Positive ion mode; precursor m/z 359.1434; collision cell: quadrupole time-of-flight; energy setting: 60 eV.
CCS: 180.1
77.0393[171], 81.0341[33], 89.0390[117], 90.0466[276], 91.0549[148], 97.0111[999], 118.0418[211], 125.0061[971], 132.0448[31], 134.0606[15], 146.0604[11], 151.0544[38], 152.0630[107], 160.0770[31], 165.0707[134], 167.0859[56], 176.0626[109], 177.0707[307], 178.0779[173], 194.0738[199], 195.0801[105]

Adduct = [M+H]+
Candidate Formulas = C14H25F3N2OS2 (+0.2 ppm), C19H22N2O3S (+2.8 ppm), C24H22OS (-8.4 ppm); 88 CHNOPSFCl formulas within 10 ppm
Formula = C19H22N2O3S
Precursor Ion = C19H23N2O3S+
Smiles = CC1CN(C(=O)c2ccccc2CS(=O)(=O)c2ccccc2)CCN1
